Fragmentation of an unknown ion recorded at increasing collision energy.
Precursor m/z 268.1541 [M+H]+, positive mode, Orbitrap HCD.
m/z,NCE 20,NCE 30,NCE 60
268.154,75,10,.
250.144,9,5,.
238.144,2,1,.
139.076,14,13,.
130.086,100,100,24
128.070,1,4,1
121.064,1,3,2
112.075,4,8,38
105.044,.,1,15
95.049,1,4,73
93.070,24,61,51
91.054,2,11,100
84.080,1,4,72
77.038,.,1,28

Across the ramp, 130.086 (C6H12NO2+) is the base peak at the low end and 91.054 (C7H7+) at the high end.
fragments	139.076 C8H11O2+, 130.086 C6H12NO2+, 112.075 C6H10NO+, 95.049 C6H7O+, 93.070 C7H9+, 91.054 C7H7+, 84.080 C5H10N+, 77.038 C6H5+
formula	C14H21NO4
smiles	O=C(O)C1CCCN(C(=O)C2CC23CCOCC3)C1
